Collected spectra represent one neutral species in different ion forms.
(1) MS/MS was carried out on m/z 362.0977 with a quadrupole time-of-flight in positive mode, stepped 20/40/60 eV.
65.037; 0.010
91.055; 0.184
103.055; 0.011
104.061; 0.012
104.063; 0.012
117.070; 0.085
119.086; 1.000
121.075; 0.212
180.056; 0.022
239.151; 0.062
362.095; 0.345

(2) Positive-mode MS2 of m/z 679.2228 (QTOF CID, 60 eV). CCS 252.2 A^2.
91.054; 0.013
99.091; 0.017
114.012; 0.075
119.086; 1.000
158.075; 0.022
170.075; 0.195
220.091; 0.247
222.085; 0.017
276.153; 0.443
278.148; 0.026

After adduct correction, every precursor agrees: 339.1085 from 362.0977 as [M+Na]+; 339.1078 from 679.2228 as [2M+H]+.
1. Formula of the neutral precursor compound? C15H21N3O2S2
2. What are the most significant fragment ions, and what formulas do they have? from the [M+Na]+ precursor, 119.086 C9H11+, 117.070 C9H9+, 91.055 C7H7+
3. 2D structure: Cc1cccc(C)c1CS(=O)(=O)c1nnc(NCC(C)C)s1
